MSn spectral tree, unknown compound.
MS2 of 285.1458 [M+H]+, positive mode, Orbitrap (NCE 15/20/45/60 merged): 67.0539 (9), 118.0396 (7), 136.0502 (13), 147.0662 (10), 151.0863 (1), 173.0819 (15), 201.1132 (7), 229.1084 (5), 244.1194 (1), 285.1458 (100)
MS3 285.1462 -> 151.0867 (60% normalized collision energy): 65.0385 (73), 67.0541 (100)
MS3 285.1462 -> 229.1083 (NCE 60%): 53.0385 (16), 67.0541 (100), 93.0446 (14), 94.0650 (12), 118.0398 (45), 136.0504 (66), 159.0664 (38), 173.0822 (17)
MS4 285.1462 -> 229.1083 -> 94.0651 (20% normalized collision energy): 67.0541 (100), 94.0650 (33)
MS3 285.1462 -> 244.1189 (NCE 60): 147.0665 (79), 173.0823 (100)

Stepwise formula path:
C14H17N6O+ -(C6H6N4)-> C8H11N2O+
C14H17N6O+ -(C2H4N2)-> C12H13N4O+
C14H17N6O+ -(C2H3N)-> C12H14N5O+
Molecular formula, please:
C14H16N6O
Inferred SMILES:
Cc1noc(C2CCCN(c3ncnc4[nH]ccc34)C2)n1
